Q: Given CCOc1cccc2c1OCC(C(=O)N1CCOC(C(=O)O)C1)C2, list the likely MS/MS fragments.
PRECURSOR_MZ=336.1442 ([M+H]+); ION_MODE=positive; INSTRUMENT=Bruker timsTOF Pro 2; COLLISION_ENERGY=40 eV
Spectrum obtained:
# STRONG (>30%)
86.0603 103.0548 131.0503 149.0607 177.0916
# MEDIUM (5-30%)
121.0649 130.0516 132.0665
